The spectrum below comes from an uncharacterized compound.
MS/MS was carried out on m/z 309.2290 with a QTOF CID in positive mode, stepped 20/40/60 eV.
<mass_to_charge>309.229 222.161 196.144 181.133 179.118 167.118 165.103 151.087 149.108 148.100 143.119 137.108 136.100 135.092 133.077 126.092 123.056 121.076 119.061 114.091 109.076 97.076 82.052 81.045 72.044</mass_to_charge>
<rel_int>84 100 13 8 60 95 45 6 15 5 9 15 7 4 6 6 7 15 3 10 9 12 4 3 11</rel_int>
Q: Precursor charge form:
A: [M+H]+
Q: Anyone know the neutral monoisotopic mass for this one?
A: 308.2212
Q: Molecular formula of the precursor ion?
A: C16H29N4O2+
Q: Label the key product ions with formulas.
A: 222.161 C12H20N3O+, 196.144 C10H18N3O+, 179.118 C10H15N2O+, 167.118 C9H15N2O+, 165.103 C9H13N2O+, 149.108 C9H13N2+, 137.108 C8H13N2+, 121.076 C7H9N2+
Q: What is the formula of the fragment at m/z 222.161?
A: C12H20N3O+
Q: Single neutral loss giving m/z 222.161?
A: C4H9NO
Q: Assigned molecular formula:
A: C16H28N4O2
Q: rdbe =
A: 5
Q: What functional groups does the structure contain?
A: amide; secondary amine; imidazole
Q: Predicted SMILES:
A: CCn1ccnc1C1OCCC1CNC(C)CC(=O)N(C)C
Q: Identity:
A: 3-({[(2R,3S)-2-(1-ethyl-1H-imidazol-2-yl)oxolan-3-yl]methyl}amino)-N,N-dimethylbutanamide
